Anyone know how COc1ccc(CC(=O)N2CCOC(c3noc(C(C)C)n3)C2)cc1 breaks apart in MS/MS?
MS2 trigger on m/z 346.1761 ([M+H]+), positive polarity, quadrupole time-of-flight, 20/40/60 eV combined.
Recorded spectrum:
+++ [> 30 %]: 121.0651	198.1245	86.0600
++ [5–30 %]: 128.0822	346.1765	77.0385	91.0541
+ [≤ 5 %]: 78.0459	276.1351
